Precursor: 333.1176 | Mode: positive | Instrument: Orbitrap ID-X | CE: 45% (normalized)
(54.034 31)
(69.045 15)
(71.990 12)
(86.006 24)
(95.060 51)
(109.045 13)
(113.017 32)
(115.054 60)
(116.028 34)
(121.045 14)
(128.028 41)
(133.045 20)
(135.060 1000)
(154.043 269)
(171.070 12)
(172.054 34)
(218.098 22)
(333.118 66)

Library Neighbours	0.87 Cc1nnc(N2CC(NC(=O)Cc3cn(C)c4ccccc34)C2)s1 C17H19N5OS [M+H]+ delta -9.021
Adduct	[M+H]+
Neutral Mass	332.1107
Formula	C16H17FN4OS
Fragments	154.043 C6H8N3S+, 135.060 C9H8F+, 128.028 C4H6N3S+, 116.028 C3H6N3S+, 115.054 C9H7+, 113.017 C4H5N2S+, 54.034 C3H4N+
Smiles	C1(NC(=O)C2(c3ccc(F)cc3)CC2)CN(c2nnc(C)s2)C1
